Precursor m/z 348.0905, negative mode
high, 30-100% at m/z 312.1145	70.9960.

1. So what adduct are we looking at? [M+Cl]-
2. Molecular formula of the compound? C12H19N5O3S
3. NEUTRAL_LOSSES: ClH (hydrogen chloride) to 312.1145
4. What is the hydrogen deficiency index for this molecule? 6
5. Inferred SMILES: COC(=O)N1CCN(CCNC(=O)c2snnc2C)CC1
6. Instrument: Orbitrap ID-X
7. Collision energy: 15% (normalized)
